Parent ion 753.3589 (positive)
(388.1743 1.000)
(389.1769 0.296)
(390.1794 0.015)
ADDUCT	[2M+Na]+
FORMULA	C20H23N5O2
INSTRUMENT	Bruker timsTOF Pro 2
COLLISION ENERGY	stepped 20/40/60 eV
CCS	265.1
